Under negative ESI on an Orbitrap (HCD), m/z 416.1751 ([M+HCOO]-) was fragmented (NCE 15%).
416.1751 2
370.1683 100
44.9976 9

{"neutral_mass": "371.1758", "candidate_formulas": "C21H26ClN3O (+1.2 ppm), C19H22FN5O2 (+3.1 ppm), C19H31ClNO2P (-3.2 ppm); 28 CHNOPSFCl formulas within 5 ppm", "formula": "C19H22FN5O2", "fragments": "370.1683 C19H21FN5O2-", "smiles": "O=C(C)NCC(=O)NC1CCN(c2ccc(-c3cccc(F)c3)nn2)CC1"}
